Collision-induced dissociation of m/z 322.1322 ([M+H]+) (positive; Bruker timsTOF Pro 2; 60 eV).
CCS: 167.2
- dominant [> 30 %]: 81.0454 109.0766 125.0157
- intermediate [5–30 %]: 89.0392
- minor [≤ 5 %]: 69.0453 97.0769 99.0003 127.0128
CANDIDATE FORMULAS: C11H17F2N5O4 (+0.2 ppm), C16H20ClN3O2 (+1.6 ppm), C19H16FN3O (-8.8 ppm); 45 CHNOPSFCl formulas within 10 ppm
FORMULA: C16H20ClN3O2
DIAGNOSTIC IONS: 125.0157 = chlorobenzyl
RDBE: 8
SMILES: CCn1ccnc1CN(CCC(=O)O)Cc1ccccc1Cl
